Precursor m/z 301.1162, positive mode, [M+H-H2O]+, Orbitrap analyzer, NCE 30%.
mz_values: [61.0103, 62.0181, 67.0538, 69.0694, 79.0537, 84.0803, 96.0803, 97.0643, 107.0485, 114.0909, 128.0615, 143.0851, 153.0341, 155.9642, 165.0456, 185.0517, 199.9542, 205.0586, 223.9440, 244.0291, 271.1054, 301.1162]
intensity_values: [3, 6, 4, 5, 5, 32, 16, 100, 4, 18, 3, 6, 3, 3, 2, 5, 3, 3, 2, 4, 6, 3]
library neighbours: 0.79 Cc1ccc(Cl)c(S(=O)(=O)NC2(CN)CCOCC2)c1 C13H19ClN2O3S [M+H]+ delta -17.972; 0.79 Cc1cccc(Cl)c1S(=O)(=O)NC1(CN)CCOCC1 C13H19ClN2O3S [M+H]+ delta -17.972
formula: C14H17F3N2O3
fragments: 114.0909 C6H12NO+; 97.0643 C6H9O+; 84.0803 C5H10N+
smiles: O=C(NCC1(O)CCOCC1)Nc1ccccc1C(F)(F)F
